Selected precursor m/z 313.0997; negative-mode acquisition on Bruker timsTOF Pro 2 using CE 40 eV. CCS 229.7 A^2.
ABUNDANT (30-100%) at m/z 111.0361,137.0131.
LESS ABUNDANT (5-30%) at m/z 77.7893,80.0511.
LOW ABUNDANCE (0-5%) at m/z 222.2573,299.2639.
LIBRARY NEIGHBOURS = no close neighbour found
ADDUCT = [M+HCOO]-
NEUTRAL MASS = 268.1012
CANDIDATE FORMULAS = C16H13FN2O (+1.1 ppm), C18H17Cl (-1.4 ppm), C14H18FO2P (-5.0 ppm), C16H16N2S (-7.2 ppm); 25 CHNOPSFCl formulas within 10 ppm
FORMULA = C16H13FN2O
RDBE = 11
SMILES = O=C(Nc1ccc(F)nc1)C1C2Cc3ccccc3C21
